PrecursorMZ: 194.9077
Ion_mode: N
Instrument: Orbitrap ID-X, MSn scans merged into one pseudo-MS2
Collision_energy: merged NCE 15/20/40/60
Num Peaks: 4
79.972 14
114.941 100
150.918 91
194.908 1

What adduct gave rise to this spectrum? [M-H]-
So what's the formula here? C5H2Cl2O2S
Main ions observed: 150.918 C4HCl2S-, 114.941 C4ClS-, 79.972 C4S-
From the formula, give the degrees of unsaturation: 4
Please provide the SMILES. O=C(O)c1cc(Cl)c(Cl)s1
